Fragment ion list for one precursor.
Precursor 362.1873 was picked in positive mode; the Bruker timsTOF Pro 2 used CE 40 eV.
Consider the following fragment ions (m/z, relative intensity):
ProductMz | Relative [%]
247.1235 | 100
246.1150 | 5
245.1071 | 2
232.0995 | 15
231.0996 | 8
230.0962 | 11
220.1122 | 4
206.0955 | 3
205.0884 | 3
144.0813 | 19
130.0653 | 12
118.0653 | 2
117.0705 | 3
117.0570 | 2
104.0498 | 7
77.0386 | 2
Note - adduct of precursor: [M+H]+
Exact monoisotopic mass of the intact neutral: 361.1790
Which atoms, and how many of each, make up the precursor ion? C22H24N3O2+
What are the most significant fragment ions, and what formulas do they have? 247.1235 C17H15N2+; 232.0995 C16H12N2+; 230.0962 C17H12N+
Which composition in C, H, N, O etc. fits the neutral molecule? C22H23N3O2
Unsaturation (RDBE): 13
Which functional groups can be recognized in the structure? carboxylic acid; tertiary amine; benzene ring; pyrrolidine; pyrazole
Structure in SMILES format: Cc1ccccc1-c1nn(-c2ccccc2)cc1CN1CCC(C(=O)O)C1
